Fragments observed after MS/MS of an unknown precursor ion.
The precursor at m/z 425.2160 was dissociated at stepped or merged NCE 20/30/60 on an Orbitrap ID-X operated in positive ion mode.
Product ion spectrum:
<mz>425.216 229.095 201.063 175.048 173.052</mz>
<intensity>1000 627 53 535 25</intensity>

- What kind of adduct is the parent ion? [M+H]+
- Neutral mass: 424.2086
- PRECURSOR_FORMULA: C21H28F3N4O2+
- Which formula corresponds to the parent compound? C21H27F3N4O2
- Proposed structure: CC(=O)N1CCN(CC#CCOC2CCN(c3cccc(C(F)(F)F)n3)CC2)CC1
- What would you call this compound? 1-{4-[4-({1-[6-(trifluoromethyl)pyridin-2-yl]piperidin-4-yl}oxy)but-2-yn-1-yl]piperazin-1-yl}ethan-1-one
